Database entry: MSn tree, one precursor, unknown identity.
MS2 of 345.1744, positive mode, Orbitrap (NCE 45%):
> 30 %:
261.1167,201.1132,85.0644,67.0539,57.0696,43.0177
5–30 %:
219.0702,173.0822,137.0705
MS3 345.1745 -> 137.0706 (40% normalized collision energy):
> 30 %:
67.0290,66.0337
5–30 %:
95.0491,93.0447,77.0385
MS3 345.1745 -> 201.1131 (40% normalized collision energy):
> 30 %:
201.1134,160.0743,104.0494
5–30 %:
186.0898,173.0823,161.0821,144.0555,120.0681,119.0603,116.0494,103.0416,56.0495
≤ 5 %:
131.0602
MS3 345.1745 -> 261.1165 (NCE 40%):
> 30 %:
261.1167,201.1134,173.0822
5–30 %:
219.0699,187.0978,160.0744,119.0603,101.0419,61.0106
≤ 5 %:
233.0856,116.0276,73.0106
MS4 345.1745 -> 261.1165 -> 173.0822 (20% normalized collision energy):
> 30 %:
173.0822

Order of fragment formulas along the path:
C18H25N4OS+ -(C11H16N2S)-> C7H9N2O+
C18H25N4OS+ -(C7H12OS)-> C11H13N4+
C18H25N4OS+ -(C5H8O)-> C13H17N4S+ -(C4H8S)-> C9H9N4+
{"adduct": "[M+H]+", "formula": "C18H24N4OS", "smiles": "CC1CN(c2nnc(-c3ccccc3)n2CC2CCCO2)CCS1", "name": "2-methyl-4-{4-[(oxolan-2-yl)methyl]-5-phenyl-4H-1,2,4-triazol-3-yl}thiomorpholine"}
